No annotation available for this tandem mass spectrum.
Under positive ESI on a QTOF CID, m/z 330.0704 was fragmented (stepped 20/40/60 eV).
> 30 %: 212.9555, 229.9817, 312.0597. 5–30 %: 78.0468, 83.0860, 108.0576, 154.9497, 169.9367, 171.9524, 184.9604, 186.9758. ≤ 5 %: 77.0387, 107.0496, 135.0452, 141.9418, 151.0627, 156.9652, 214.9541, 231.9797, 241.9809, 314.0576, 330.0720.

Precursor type [M+H]+; M(neutral) = 330.0704 - 1.0073 = 329.0631 Da.
The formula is C14H20BrNO3 (+1.4 ppm, RDBE 5).
Fragments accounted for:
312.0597 C14H19BrNO2+, loss of water (H2O)
229.9817 C8H9BrNO2+, loss of C6H12O
212.9555 C8H6BrO2+, loss of C6H15NO
186.9758 C7H8BrO+, loss of C7H13NO2
184.9604 C7H6BrO+, loss of C7H15NO2
171.9524 C6H5BrO+, loss of C8H16NO2
169.9367 C6H3BrO+, loss of C8H18NO2
154.9497 C6H4Br+, loss of C8H17NO3
108.0576 C7H8O+, loss of C7H13BrNO2
Putative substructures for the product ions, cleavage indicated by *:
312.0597 *C(C)(C)C(C)(C)NC(=O)c1cc(OC)ccc1Br
229.9817 *NC(=O)c1cc(OC)ccc1Br
212.9555 *C(=O)c1cc(OC)ccc1Br
186.9758 *c1cc(OC)ccc1Br
The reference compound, COc1ccc(Br)c(C(=O)NC(C)(C)C(C)(C)O)c1, has the formula C14H20BrNO3.
